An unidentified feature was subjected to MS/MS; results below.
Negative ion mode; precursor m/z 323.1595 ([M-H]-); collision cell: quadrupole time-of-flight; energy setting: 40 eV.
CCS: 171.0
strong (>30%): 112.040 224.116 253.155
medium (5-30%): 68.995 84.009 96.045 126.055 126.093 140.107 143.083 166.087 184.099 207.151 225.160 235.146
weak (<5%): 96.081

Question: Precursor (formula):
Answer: C14H22F3N2O3-
Question: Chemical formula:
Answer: C14H23F3N2O3
Question: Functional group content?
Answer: amide; lactam; alcohol; trifluoromethyl
Question: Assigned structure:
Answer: C1(=O)CCCCCCN1CC(=O)NC(CC)C(O)C(F)(F)F
Question: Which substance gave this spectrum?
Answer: 2-(2-oxoazocan-1-yl)-N-(1,1,1-trifluoro-2-hydroxypentan-3-yl)acetamide
